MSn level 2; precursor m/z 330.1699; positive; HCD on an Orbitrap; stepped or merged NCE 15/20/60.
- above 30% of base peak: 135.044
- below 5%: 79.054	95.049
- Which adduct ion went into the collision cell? [M+H]+
- Which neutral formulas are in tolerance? C19H23NO4 (-0.3 ppm), C17H25F2NOS (+0.4 ppm), C12H23N7O2S (-2.3 ppm), C14H24ClN5O2 (+2.3 ppm), C20H24FNS (+3.9 ppm); 19 CHNOPSFCl formulas within 5 ppm
- State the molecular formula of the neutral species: C19H23NO4
- Peak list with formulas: 135.044 C8H7O2+, 79.054 C6H7+
- What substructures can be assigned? alcohol, secondary amine, benzene ring
- Identify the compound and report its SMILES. CCC(CO)NCc1ccc(OCc2ccc3c(c2)OCO3)cc1
